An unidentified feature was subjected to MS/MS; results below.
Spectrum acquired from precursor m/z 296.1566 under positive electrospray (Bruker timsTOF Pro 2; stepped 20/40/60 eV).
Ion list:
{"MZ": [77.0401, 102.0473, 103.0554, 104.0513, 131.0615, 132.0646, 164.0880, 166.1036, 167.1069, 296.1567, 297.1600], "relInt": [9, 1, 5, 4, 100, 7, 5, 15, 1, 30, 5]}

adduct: [M+H]+
neutral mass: 295.1485
precursor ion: C18H19FN3+
formula: C18H18FN3
rdbe: 11
smiles: Fc1ccccc1C1CCN(Cc2ccc3cn[nH]c3c2)C1
